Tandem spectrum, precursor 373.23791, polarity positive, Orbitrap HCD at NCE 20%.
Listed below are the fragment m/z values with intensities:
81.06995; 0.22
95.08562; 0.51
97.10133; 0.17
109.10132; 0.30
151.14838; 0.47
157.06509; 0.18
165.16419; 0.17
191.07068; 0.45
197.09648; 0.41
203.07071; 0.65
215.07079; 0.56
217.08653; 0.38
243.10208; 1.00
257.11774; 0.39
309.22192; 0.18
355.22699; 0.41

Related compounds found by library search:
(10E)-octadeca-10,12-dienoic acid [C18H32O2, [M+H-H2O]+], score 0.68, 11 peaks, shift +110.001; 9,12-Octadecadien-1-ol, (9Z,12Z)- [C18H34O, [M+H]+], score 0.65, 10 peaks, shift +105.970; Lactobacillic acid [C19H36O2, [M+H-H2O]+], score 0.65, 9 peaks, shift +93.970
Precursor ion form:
[M+H-H2O]+
What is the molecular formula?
C23H34O5
Annotated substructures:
carboxylic acid, alcohol, benzene ring
Can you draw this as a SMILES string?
C(CC1C(O)CC2Cc3c(cccc3OCC(=O)O)CC21)C(O)CCCCC
What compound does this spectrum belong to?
Treprostinil
